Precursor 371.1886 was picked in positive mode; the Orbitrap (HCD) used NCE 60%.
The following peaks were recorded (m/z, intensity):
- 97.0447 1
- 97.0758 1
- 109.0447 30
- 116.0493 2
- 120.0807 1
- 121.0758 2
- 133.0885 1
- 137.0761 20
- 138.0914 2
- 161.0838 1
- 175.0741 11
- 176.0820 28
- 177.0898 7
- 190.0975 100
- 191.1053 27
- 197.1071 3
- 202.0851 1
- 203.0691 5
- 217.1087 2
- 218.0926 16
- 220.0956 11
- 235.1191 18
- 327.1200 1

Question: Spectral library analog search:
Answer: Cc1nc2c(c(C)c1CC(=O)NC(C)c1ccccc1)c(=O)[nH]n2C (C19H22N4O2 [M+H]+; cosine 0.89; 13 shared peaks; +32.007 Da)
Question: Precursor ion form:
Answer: [M+H]+
Question: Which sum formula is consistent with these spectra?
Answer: C20H23FN4O2
Question: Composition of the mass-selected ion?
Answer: C20H24FN4O2+
Question: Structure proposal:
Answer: Cc1nc2c(c(C)c1CC(=O)NC(C)(C)c1ccc(F)cc1)c(=O)[nH]n2C
